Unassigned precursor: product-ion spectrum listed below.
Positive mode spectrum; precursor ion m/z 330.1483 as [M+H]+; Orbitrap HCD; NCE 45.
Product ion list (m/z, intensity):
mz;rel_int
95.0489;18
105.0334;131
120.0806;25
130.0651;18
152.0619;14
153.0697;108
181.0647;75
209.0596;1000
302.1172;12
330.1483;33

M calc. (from [M+H]+): 330.1483 - 1.0073 = 329.1410 Da
Formula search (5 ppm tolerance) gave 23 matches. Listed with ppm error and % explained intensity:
C12H17F2N7O2 -0.5 ppm, 92%
C22H19NO2 -1.7 ppm, 100%
C13H21FN5O2P -2.0 ppm, 92%
C14H21ClFN5O -2.6 ppm, 87%
C22H19NO2 explains the most fragment signal, so it is taken as the formula (-1.7 ppm, 14 rings plus double bonds).
Fragment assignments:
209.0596 C14H9O2+, loss of C8H11N
181.0647 C13H9O+, loss of C9H11NO
153.0697 C12H9+, loss of C10H11NO2
105.0334 C7H5O+, loss of C15H15NO; benzoyl
Solution: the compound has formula C22H19NO2 and SMILES CCc1ccccc1NC(=O)c1ccc(C(=O)c2ccccc2)cc1.
